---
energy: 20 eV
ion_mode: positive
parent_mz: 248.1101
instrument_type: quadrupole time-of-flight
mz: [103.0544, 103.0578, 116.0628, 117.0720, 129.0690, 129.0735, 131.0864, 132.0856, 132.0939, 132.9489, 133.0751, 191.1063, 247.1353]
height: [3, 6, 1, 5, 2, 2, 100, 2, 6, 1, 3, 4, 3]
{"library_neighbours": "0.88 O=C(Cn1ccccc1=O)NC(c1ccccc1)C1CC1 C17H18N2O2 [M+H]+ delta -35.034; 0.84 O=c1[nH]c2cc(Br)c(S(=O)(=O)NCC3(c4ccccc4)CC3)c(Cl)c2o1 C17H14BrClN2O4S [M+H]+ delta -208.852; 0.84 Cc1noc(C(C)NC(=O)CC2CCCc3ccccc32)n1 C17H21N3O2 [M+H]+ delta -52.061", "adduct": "[M+H-H2O]+", "neutral_mass": "265.1136", "formula": "C14H19NO2S", "fragments": "132.0939 C10H12+; 131.0864 C10H11+", "smiles": "c1cccc(C2(C(=O)NCCS(C)=O)CCC2)c1"}
